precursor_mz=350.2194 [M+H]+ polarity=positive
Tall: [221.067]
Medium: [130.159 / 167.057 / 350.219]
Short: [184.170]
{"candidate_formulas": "C14H28FN5O4 (-1.2 ppm), C17H27N5O3 (+2.1 ppm), C15H32N3O4P (-2.6 ppm), C15H29F2N5S (+2.7 ppm), C12H28ClN9O (+4.6 ppm); 7 CHNOPSFCl formulas within 5 ppm", "formula": "C17H27N5O3", "smiles": "CC(C)CN(CC(C)C)C(=O)CCn1c(=O)c2[nH]cnc2n(C)c1=O", "instrument": "Orbitrap ID-X", "collision_energy": "NCE 20"}
